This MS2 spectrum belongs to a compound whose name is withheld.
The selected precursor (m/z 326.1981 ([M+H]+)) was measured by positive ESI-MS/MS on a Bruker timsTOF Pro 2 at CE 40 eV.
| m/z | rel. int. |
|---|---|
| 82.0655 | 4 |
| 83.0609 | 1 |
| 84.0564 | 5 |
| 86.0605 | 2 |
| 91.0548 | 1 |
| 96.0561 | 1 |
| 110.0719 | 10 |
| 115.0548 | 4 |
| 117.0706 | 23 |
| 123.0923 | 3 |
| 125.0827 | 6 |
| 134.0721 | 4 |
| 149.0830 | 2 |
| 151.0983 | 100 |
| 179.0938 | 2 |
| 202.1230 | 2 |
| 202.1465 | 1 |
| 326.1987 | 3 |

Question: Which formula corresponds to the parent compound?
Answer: C18H23N5O
Question: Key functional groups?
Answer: amide; tertiary amine; benzene ring
Question: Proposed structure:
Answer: Cc1nnc2n1CC(C(=O)N(C)C1Cc3ccccc3C1)N(C)C2
